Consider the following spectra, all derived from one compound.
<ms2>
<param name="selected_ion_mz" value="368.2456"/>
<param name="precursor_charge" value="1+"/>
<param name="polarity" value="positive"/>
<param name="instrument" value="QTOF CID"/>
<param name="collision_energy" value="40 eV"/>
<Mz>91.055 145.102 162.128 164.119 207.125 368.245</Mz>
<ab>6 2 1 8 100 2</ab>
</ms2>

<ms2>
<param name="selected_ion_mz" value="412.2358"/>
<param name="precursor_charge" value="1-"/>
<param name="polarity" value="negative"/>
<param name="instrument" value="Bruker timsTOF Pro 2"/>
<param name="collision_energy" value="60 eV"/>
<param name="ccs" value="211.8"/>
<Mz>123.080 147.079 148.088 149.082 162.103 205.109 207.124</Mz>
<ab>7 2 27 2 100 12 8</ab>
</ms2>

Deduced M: 367.2383 from 368.2456 as [M+H]+, 367.2376 from 412.2358 as [M+HCOO]-.
Formula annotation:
C21H29N5O
Q: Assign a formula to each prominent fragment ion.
from the [M+HCOO]- precursor, 207.124 C10H15N4O-; 205.109 C10H13N4O-; 162.103 C9H12N3-; 148.088 C8H10N3-
Molecular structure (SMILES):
CCC1(c2ccccc2)CN(C(=O)NC2CCc3nnc(C(C)C)n3C2)C1
Q: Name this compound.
3-ethyl-3-phenyl-N-[3-(propan-2-yl)-5H,6H,7H,8H-[1,2,4]triazolo[4,3-a]pyridin-6-yl]azetidine-1-carboxamide
